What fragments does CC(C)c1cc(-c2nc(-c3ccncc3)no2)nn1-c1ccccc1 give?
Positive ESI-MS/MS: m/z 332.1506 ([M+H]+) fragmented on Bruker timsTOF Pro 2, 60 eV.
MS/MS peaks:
79.042, 114 (C5H5N+); 105.045, 130 (C6H5N2+); 121.040, 999; 316.120, 20 (C18H14N5O+)
Ion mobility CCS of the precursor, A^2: 194.5
